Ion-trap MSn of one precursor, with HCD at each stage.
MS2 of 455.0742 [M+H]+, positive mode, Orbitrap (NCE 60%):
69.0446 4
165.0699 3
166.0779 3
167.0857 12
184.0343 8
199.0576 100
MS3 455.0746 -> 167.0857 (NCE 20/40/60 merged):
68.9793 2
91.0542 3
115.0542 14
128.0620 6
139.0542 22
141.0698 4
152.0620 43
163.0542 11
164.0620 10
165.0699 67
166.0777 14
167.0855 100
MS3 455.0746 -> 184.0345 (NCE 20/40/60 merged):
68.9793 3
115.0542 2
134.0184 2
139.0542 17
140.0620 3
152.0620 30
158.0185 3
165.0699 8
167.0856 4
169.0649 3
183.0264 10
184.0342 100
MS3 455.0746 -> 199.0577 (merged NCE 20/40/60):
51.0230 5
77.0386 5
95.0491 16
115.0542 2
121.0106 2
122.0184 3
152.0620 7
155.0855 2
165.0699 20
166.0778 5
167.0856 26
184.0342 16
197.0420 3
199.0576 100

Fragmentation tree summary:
C24H21Cl2N2OS+ -(C12H13Cl2N2O)-> C12H8S+
C24H21Cl2N2OS+ -(C11H10Cl2N2O)-> C13H11S+
1. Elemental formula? C24H20Cl2N2OS
2. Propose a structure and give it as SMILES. Clc1ccc(C(Cn2ccnc2)OCc2ccc(Sc3ccccc3)cc2)c(Cl)c1
3. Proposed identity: Fenticonazole
